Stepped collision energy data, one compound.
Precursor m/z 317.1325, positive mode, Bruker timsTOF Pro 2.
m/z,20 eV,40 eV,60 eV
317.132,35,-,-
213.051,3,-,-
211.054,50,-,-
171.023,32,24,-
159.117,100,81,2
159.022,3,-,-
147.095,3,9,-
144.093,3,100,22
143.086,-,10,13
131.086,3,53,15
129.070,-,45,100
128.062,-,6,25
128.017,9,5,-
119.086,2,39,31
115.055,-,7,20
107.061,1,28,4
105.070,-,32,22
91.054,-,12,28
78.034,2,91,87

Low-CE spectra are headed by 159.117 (C12H15+); high-CE spectra are headed by 129.070 (C10H9+).
Give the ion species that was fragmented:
[M+H]+
Peak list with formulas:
171.023 C6H7N2O2S+; 159.117 C12H15+; 144.093 C11H12+; 143.086 C11H11+; 131.086 C10H11+; 129.070 C10H9+; 128.062 C10H8+; 119.086 C9H11+
Anyone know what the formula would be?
C17H20N2O2S
Deduced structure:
Cc1ccc(C2CCN(S(=O)(=O)c3ccccn3)C2)c(C)c1
Library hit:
2-{[3-(2,4-dimethylphenyl)pyrrolidin-1-yl]sulfonyl}pyridine
